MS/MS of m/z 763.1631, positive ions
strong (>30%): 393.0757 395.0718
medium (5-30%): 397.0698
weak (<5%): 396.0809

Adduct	[2M+Na]+
Formula	C17H20Cl2N2O3
Rdbe	8
Instrument	Bruker timsTOF Pro 2
Collision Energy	20/40/60 eV combined
